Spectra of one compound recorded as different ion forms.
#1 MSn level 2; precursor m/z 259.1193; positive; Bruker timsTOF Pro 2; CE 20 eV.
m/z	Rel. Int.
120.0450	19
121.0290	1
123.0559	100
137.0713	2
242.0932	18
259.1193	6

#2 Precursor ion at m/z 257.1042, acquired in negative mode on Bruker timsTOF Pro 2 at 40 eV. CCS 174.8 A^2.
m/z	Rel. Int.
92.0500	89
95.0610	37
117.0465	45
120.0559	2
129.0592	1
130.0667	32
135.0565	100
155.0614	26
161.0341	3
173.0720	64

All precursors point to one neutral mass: 258.1120 from 259.1193 as [M+H]+, 258.1115 from 257.1042 as [M-H]-.
Formula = C13H14N4O2
Fragments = from the [M-H]- precursor, 161.0341 C8H5N2O2-; 135.0565 C7H7N2O-; 117.0465 C7H5N2-; 95.0610 C5H7N2-; 92.0500 C6H6N-
Smiles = Cc1[nH]nc(C(=O)Nc2ccc(C(N)=O)cc2)c1C
